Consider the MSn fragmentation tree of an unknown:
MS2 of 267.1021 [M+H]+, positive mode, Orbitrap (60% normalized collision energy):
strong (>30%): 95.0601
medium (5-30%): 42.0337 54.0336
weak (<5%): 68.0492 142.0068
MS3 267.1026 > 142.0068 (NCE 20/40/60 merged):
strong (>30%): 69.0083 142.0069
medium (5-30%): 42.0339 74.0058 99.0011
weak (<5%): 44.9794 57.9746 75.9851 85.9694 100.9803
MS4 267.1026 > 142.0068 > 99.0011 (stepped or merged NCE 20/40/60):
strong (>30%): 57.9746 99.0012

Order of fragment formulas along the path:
C10H15N6OS+ -(C6H11N3)-> C4H4N3OS+ -(CHNO)-> C3H3N2S+
Question: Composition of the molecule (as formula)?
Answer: C10H14N6OS
Question: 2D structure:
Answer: Cc1nnc(NC(=O)N(C)Cc2cnn(C)c2)s1
